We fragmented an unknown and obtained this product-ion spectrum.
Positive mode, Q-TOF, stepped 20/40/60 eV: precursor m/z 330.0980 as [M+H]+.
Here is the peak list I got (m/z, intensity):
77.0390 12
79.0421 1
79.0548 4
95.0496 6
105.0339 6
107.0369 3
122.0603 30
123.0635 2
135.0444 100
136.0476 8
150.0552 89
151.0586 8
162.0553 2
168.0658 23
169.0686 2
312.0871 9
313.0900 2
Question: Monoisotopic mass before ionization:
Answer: 329.0899
Question: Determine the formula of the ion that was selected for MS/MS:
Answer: C17H16NO6+
Question: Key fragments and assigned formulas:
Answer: 312.0871 C17H14NO5+; 168.0658 C8H10NO3+; 150.0552 C8H8NO2+; 135.0444 C8H7O2+; 122.0603 C7H8NO+; 105.0339 C7H5O+; 95.0496 C6H7O+; 77.0390 C6H5+
Question: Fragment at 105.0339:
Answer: C7H5O+
Question: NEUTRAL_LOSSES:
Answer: H2O (water) to 312.0871
Question: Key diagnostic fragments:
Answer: 135.0444 = methylenedioxybenzyl or methoxybenzoyl; 105.0339 = benzoyl; 77.0390 = phenyl
Question: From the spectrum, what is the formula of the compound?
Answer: C17H15NO6
Question: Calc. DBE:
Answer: 11
Question: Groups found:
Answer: carboxylic acid, amide, methoxy, benzene ring
Question: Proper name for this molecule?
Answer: 2-[2-(1,3-dioxaindan-5-yl)acetamido]-5-methoxybenzoic acid
Question: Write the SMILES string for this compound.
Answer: c1(OC)ccc(NC(=O)Cc2ccc3c(c2)OCO3)c(C(=O)O)c1
